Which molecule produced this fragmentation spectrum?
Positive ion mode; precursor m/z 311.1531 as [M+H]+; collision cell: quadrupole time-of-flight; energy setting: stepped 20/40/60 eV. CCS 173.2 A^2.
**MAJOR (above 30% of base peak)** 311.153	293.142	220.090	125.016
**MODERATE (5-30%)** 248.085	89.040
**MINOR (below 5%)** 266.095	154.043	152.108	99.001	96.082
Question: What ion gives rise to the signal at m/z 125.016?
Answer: C7H6Cl+
Question: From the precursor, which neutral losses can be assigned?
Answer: H2O (water) to 293.142
Question: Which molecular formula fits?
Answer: C16H23ClN2O2
Question: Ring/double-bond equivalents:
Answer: 6
Question: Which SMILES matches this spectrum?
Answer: CN(C)C(=O)CC1(O)CCCN(Cc2cccc(Cl)c2)C1
